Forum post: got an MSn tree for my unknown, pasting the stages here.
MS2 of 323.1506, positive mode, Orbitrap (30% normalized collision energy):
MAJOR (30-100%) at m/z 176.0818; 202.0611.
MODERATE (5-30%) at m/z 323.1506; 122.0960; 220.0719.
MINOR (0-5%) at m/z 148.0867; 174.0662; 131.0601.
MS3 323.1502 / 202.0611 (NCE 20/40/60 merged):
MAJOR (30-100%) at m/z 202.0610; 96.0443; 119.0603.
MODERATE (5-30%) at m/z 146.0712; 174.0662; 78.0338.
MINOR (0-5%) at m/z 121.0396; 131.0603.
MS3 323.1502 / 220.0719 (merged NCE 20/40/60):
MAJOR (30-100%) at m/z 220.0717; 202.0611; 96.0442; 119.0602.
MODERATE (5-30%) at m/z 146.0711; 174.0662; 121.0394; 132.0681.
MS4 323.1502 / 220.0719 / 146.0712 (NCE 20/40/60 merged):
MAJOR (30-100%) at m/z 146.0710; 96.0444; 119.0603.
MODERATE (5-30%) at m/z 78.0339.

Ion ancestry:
C18H19N4O2+, minus C8H11N gives C10H8N3O2+
- Fragmented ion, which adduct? [M+H]+
- Give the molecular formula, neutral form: C18H18N4O2
- In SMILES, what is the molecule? Cc1cccc(NC(=O)Nc2c(C)nc3ccccn3c2=O)c1C
